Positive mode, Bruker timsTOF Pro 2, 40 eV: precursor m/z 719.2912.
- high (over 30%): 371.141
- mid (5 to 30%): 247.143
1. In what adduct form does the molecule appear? [2M+Na]+
2. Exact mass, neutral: 348.1508
3. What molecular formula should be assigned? C18H24N2O3S
4. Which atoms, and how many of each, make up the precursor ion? C36H48N4NaO6S2+
5. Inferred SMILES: CC1CN(C(=O)C2CSc3ccccc3O2)CC1N1CCOCC1
6. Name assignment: 4-[1-(2,3-dihydro-1,4-benzoxathiine-2-carbonyl)-4-methylpyrrolidin-3-yl]morpholine
